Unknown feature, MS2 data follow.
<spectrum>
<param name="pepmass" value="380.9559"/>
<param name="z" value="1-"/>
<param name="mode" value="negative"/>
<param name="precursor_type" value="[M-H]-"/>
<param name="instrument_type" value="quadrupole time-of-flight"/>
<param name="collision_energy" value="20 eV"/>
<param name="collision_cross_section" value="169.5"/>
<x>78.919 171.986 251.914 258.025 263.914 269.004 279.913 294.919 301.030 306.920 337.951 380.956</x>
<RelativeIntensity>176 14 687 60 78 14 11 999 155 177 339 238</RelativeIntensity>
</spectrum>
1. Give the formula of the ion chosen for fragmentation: C11H11BrFN2O5S-
2. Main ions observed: 337.951 C10H10BrFNO4S-, 306.920 C8H5BrFN2O3S-, 294.919 C7H5BrFN2O3S-, 251.914 C6H4BrFNO2S-, 78.919 Br-
3. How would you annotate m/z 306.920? C8H5BrFN2O3S-
4. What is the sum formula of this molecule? C11H12BrFN2O5S
5. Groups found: ester; amide; methoxy; sulfonamide; benzene ring; aryl fluoride; aryl bromide
6. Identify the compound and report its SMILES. COC(=O)CCNS(=O)(=O)c1cc(C(N)=O)c(F)cc1Br
